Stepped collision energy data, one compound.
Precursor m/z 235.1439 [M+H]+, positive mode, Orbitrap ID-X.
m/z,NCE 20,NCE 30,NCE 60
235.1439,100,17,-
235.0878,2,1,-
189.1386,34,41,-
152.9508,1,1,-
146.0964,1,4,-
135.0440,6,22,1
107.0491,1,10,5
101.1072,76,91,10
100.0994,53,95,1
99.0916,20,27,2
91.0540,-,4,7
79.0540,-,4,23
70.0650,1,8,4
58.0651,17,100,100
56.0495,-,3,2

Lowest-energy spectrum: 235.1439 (C13H19N2O2+) on top. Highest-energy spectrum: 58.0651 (C3H8N+) on top.
{"fragments": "189.1386 C12H17N2+, 135.0440 C8H7O2+, 107.0491 C7H7O+, 101.1072 C5H13N2+, 100.0994 C5H12N2+, 99.0916 C5H11N2+, 79.0540 C6H7+, 58.0651 C3H8N+", "formula": "C13H18N2O2", "smiles": "CN1CCN(C(C(=O)O)c2ccccc2)CC1"}
